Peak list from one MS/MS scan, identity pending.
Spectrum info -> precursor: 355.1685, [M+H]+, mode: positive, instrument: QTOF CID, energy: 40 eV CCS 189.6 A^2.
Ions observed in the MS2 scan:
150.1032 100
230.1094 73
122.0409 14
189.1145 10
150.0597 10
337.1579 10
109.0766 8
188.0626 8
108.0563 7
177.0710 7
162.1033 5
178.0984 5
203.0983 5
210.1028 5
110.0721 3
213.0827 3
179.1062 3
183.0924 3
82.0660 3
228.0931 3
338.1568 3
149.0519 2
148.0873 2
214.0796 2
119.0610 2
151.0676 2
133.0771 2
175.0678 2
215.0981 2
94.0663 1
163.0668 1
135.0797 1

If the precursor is [M+H]+, then M = 355.1685 - 1.0073 = 354.1612 Da.
The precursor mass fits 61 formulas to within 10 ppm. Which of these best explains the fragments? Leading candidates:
C17H26N2O4S -0.3 ppm, 94%
C15H20F2N6O2 -1.0 ppm, 93%
C18H19FN6O +2.2 ppm, 99%
C16H24FN4O2P -2.4 ppm, 95%
C11H27N6O3PS +2.6 ppm, 89%
Top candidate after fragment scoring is C18H19FN6O at +2.2 ppm with RDBE 12.
Subformula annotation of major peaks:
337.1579 C18H18FN6+, loss of water (H2O)
230.1094 C13H13FN3+, loss of C5H7N3O
188.0626 C10H7FN3+, loss of C8H13N3O
178.0984 C9H12N3O+, loss of C9H8FN3
109.0766 C6H9N2+, loss of C12H11FN4O
Product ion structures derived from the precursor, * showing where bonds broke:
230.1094 *CCCC(*)Nc1cnn(-c2ccccc2F)c1
188.0626 *C(*)Nc1cnn(-c2ccccc2F)c1
178.0984 *C1CCCN(c2cnn(C)c2)C1=O
Solution: 3-{[1-(2-fluorophenyl)-1H-pyrazol-4-yl]amino}-1-(1-methyl-1H-pyrazol-4-yl)piperidin-2-one (C18H19FN6O), SMILES Cn1cc(N2CCCC(Nc3cnn(-c4ccccc4F)c3)C2=O)cn1.
